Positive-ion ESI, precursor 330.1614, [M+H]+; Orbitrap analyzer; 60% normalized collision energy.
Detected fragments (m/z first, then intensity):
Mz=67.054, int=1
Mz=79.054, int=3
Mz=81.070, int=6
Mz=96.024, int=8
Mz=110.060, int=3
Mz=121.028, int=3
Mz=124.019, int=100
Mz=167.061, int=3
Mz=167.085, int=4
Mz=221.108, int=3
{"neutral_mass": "329.1540", "precursor_ion": "C18H21FN3O2+", "fragments": "124.019 C6H3FNO+; 96.024 C5H3FN+; 81.070 C6H9+", "formula": "C18H20FN3O2", "rdbe": "10", "groups": "amide; pyridine; piperidine; aryl fluoride", "smiles": "Cc1cccc(OCC2CCCN(C(=O)c3ccncc3F)C2)n1"}
